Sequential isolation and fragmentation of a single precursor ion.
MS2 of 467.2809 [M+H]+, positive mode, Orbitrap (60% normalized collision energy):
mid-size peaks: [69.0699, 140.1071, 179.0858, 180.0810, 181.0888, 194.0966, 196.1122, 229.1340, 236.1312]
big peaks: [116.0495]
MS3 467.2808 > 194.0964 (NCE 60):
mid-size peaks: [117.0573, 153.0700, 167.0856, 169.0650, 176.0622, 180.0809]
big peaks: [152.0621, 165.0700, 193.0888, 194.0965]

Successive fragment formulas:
C30H35N4O+ -(C16H23N3O)-> C14H12N+
- what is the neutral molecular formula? C30H34N4O
- Any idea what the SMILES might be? N#Cc1ccc(CNC(=O)CCCCCN2CCN(c3ccccc3-c3ccccc3)CC2)cc1
